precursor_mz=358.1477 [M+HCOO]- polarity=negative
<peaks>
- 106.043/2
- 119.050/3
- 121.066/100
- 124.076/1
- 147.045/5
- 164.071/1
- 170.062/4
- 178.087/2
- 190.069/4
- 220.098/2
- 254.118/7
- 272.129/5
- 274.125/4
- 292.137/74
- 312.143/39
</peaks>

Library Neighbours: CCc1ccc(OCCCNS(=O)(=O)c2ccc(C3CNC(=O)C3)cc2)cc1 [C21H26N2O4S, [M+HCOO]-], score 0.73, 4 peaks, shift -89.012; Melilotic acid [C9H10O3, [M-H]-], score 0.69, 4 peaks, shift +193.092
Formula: C16H21F2NO3
Precursor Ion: C17H22F2NO5-
Neutral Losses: CH2O2 (formic acid from the adduct) to 312.143
Smiles: CC(C(=O)NCC1(O)CCC(F)(F)CC1)c1cccc(O)c1
Instrument: Bruker timsTOF Pro 2
Collision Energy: 40 eV
Ccs: 177.4
